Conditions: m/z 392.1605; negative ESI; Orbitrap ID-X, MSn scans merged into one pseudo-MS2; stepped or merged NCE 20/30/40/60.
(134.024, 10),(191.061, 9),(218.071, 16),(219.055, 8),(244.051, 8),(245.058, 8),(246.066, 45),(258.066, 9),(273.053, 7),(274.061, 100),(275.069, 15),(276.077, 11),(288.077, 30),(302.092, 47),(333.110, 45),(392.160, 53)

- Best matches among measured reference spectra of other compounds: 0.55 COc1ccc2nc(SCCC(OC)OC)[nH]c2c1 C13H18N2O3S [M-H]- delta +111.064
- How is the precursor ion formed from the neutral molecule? [M-H]-
- Candidate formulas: C17H24ClN7O2 (-0.6 ppm), C22H23N3O4 (-2.7 ppm), C14H25ClFN7O3 (-3.5 ppm), C11H28FN5O7S (-4.0 ppm); 48 CHNOPSFCl formulas within 5 ppm
- Top-ranked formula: C22H23N3O4
- Which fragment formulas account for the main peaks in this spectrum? 302.092 C18H12N3O2-, 288.077 C17H10N3O2-, 276.077 C16H10N3O2-, 274.061 C16H8N3O2-, 246.066 C15H8N3O-
- Double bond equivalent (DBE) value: 13
- Chemical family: Benzodiazines
- Predicted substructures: methoxy, aniline nitrogen, benzene ring, pyrimidine, alkyne
- Molecular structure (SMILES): C#Cc1cccc(Nc2ncnc3cc(OCCOC)c(OCCOC)cc23)c1
- State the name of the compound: Erlotinib
